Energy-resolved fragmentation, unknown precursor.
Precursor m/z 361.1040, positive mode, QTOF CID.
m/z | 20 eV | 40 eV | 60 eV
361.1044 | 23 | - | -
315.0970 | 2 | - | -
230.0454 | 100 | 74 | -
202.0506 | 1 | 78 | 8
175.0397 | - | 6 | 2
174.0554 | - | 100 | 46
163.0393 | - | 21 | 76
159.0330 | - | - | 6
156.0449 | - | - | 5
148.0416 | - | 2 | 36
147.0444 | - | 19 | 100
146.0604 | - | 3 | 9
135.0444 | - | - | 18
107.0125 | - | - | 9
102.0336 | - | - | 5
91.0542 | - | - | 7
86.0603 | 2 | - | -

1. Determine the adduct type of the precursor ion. [M+H]+
2. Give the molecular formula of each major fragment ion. 230.0454 C12H8NO4+; 202.0506 C11H8NO3+; 174.0554 C10H8NO2+; 148.0416 C8H6NO2+; 135.0444 C8H7O2+
3. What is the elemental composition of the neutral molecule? C17H16N2O7
4. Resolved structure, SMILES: C(=O)(O)C1CN(C(=O)c2ncoc2-c2ccc3c(c2)OCCO3)CCO1
5. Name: 4-[5-(2,3-dihydro-1,4-benzodioxin-6-yl)-1,3-oxazole-4-carbonyl]morpholine-2-carboxylic acid
